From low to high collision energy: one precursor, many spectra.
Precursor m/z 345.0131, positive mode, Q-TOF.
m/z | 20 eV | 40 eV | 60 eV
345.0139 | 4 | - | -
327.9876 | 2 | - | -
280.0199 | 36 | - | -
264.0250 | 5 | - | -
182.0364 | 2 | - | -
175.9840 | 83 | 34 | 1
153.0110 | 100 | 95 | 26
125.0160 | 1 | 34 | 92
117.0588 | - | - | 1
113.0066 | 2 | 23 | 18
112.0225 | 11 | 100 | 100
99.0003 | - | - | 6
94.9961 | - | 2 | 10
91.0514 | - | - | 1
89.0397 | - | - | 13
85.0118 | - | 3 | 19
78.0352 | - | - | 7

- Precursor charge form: [M+H]+
- Which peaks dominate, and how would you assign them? 175.9840 C5H6NO2S2+; 125.0160 C7H6Cl+; 112.0225 C5H6NS+; 89.0397 C7H5+; 85.0118 C4H5S+
- Suggest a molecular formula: C13H13ClN2O3S2
- Tentative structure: Cc1c(Cl)cccc1C(=O)NCc1ccc(S(N)(=O)=O)s1
